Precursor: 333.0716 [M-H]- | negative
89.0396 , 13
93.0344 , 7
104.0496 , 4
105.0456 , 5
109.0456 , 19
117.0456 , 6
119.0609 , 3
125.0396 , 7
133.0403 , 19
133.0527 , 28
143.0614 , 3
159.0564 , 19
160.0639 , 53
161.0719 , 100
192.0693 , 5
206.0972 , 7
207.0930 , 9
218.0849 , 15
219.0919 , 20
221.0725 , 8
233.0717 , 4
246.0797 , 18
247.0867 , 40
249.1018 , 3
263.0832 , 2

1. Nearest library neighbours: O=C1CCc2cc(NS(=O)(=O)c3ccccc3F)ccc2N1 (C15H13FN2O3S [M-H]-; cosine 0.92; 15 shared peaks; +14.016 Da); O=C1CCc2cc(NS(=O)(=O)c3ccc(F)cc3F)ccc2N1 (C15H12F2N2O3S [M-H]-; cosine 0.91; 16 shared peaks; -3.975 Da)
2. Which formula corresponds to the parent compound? C16H15FN2O3S
3. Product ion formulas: 161.0719 C9H9N2O-; 160.0639 C9H8N2O-; 159.0564 C9H7N2O-; 133.0527 C8H7NO-; 109.0456 C7H6F-
4. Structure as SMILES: Cc1ccc(S(=O)(=O)Nc2ccc3c(c2)CCC(=O)N3)c(F)c1
5. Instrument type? Bruker timsTOF Pro 2
6. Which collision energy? 60 eV
7. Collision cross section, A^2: 178.3
